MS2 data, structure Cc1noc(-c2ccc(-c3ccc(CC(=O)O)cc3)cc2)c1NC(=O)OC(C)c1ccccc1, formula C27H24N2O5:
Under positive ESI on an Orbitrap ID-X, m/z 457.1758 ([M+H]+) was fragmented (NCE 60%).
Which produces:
105.0698:1.00 C8H9+; 239.0704:0.17; 165.0700:0.11 C13H9+; 264.1019:0.10 C17H14NO2+; 79.0542:0.08 C6H7+
103.0542:0.06 C8H7+; 219.1046:0.05 C16H13N+; 218.0967:0.05 C16H12N+; 266.1051:0.05 C16H14N2O2+; 95.0492:0.04
167.0857:0.03 C13H11+; 221.1076:0.03 C15H13N2+; 237.0909:0.02; 191.0856:0.02
